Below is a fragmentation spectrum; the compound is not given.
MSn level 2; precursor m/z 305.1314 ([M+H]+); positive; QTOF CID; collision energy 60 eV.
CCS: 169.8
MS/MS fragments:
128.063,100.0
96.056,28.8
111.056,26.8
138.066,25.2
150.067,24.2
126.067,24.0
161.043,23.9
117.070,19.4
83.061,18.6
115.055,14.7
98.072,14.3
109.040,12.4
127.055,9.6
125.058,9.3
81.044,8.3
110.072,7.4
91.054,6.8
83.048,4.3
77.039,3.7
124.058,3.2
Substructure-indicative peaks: 77.039 = phenyl. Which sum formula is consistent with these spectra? C16H20N2O2S. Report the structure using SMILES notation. CC(NC(=O)NC1CCOCC1)c1cc2ccccc2s1.
